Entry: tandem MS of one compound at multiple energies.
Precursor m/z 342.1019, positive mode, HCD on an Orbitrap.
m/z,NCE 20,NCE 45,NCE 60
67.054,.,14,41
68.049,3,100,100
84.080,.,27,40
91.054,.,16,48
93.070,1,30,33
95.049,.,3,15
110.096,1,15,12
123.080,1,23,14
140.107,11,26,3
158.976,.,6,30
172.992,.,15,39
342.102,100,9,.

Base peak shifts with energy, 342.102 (C17H22Cl2NO2+) first, then 68.049 (C4H6N+) at the top of the ramp.
adduct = [M+H]+
fragments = 172.992 C8H7Cl2+, 158.976 C7H5Cl2+, 140.107 C8H14NO+, 123.080 C8H11O+, 110.096 C7H12N+, 95.049 C6H7O+, 93.070 C7H9+, 91.054 C7H7+
formula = C17H21Cl2NO2
smiles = Clc1ccc(CCC(=O)N2C3CCC2CC(OC)C3)cc1Cl
